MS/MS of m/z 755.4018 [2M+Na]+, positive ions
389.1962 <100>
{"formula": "C21H26N4O2", "instrument": "Bruker timsTOF Pro 2", "collision_energy": "20 eV", "ccs": "287.8"}
